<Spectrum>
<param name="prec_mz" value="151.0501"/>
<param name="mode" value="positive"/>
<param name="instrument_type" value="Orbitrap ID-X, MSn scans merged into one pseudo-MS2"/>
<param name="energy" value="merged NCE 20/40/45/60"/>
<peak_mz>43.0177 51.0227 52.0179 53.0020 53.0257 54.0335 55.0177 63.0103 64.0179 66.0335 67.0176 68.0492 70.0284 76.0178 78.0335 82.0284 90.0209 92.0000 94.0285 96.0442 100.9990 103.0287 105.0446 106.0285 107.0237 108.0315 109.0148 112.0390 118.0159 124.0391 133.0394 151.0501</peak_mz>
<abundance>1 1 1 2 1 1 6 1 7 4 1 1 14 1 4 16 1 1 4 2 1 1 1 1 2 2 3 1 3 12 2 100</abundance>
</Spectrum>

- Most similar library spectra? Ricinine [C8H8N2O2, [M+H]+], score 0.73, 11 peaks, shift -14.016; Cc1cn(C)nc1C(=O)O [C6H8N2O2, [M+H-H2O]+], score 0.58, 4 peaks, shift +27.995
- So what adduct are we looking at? [M+H]+
- Chemical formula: C7H6N2O2
- Annotated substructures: methoxy, nitrile, pyridine
- Translate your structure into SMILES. COc1cc[nH]c(=O)c1C#N
- Which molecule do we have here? 3-Pyridinecarbonitrile, 1,2-dihydro-4-methoxy-2-oxo-
- Occurrence, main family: Euphorbiaceae
